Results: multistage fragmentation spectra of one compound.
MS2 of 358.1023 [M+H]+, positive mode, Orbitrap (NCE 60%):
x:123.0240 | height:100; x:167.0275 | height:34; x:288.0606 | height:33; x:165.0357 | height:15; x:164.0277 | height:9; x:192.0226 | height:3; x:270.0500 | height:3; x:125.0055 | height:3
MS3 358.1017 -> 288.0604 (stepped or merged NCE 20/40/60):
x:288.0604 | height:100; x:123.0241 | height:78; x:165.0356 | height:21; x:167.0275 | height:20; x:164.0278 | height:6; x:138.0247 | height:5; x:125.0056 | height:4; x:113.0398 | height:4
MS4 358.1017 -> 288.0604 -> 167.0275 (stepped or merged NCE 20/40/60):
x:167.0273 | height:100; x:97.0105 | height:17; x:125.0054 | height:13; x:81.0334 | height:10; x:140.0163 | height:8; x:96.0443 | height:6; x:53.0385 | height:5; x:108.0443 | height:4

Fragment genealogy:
C18H17FN3O2S+ -(C4H6O)-> C14H11FN3OS+
- Chemical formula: C18H16FN3O2S
- SMILES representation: CCCC(=O)Nc1nc2ccc(NC(=O)c3ccccc3F)cc2s1
- Library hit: N-[2-(butyrylamino)-1,3-benzothiazol-6-yl]-2-fluorobenzamide
